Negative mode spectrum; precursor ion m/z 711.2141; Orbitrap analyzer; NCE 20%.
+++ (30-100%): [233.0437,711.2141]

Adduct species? [M-H]-. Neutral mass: 712.2215. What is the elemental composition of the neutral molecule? C32H40O18. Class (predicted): Flavonoid glycosides. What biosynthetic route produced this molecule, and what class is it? Shikimates and Phenylpropanoids > Flavonoids. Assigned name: Theaflavanoside II. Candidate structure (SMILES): CC1OC(OC2C(Oc3cc(O)c4c(c3)OC(c3ccc(O)cc3)CC4=O)OC(COC3OCC(O)C(O)C3O)C(O)C2O)C(O)C(O)C1O. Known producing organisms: Camellia sinensis.
